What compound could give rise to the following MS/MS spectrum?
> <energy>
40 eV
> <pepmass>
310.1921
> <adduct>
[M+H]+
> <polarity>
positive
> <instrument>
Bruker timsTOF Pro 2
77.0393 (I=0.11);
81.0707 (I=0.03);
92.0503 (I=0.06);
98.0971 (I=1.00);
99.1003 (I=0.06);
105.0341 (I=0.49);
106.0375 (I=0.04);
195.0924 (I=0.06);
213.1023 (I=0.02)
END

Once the [M+H]+ adduct is accounted for, M = 310.1921 - 1.0073 = 309.1848 Da.
Tolerance 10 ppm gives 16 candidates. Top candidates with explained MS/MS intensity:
C19H23N3O +2.3 ppm, 95%
C17H28NO2P -3.0 ppm, 95%
C18H28ClNO -3.6 ppm, 95%
C12H20FN9 +7.3 ppm, 95%
Peak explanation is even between C19H23N3O and C12H20FN9. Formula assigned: C19H23N3O (+2.3 ppm, RDBE 10).
Sub-formulas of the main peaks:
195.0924 C13H11N2+, loss of C6H13NO
105.0341 C7H5O+, loss of C12H19N3; benzoyl
98.0971 C6H12N+, loss of C13H12N2O
92.0503 C6H6N+, loss of C13H18N2O
77.0393 C6H5+, loss of C13H19N3O; phenyl
Observed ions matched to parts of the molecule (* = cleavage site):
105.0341 *C(=O)c1ccccc1
98.0971 *C1CCCNCC1
92.0503 *Cc1ccccn1
77.0393 *c1ccccc1
This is N-(azepan-4-yl)-N-[(pyridin-2-yl)methyl]benzamide (C19H23N3O): O=C(c1ccccc1)N(Cc1ccccn1)C1CCCNCC1
